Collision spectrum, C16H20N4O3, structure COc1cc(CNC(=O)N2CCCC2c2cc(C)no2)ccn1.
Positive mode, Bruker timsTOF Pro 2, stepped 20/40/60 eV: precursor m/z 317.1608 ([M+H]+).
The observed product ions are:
70.065:32
105.045:7
123.068:16
133.040:25
138.092:19
150.092:13
165.066:100
317.161:69
